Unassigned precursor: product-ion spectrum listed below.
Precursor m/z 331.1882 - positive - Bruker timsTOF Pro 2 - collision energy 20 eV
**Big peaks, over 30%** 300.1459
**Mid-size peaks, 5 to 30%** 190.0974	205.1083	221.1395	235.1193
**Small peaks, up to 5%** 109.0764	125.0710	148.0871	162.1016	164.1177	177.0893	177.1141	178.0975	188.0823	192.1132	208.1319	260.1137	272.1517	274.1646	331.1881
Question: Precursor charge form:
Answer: [M+H]+
Question: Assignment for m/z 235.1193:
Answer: C11H15N4O2+
Question: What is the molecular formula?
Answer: C16H22N6O2
Question: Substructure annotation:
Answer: lactam, secondary amine, pyrazole
Question: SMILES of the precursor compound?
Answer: Cc1c(C2C(NCc3nc(C4CC4)no3)CC(=O)N2C)cnn1C
